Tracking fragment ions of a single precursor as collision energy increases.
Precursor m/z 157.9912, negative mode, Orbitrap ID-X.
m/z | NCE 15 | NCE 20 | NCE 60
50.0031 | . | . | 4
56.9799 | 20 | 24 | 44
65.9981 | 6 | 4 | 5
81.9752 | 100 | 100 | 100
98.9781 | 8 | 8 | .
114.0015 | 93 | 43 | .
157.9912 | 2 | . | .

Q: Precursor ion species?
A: [M-H]-
Q: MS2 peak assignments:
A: 114.0015 C4H4NOS-; 81.9752 C3NS-
Q: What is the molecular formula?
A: C5H5NO3S
Q: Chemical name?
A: 3-methoxy-1,2-thiazole-5-carboxylic acid
Q: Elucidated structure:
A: COc1cc(C(=O)O)sn1
